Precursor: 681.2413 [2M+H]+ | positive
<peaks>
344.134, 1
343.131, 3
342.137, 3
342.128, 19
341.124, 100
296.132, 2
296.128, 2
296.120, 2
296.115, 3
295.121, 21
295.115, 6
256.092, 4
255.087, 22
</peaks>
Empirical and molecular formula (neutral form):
C17H16N4O4
Product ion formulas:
341.124 C17H17N4O4+
MS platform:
Bruker timsTOF Pro 2
CE:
stepped 20/40/60 eV
Collision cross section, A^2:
235.2
